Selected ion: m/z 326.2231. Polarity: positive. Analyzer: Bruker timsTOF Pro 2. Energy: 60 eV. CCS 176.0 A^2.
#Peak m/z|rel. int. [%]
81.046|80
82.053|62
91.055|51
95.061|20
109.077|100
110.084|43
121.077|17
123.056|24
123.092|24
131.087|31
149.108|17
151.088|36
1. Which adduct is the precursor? [M+H]+
2. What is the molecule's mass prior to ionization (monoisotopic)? 325.2154
3. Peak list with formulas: 110.084 C6H10N2+, 109.077 C6H9N2+, 91.055 C7H7+, 82.053 C4H6N2+, 81.046 C4H5N2+
4. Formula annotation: C20H27N3O
5. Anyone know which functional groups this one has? secondary amine, benzene ring, imidazole
6. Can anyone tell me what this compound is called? (2S,3S)-N-[(2,3-dihydro-1H-inden-2-yl)methyl]-2-(1-ethyl-1H-imidazol-2-yl)oxan-3-amine
7. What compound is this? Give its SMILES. CCn1ccnc1C1OCCCC1NCC1Cc2ccccc2C1
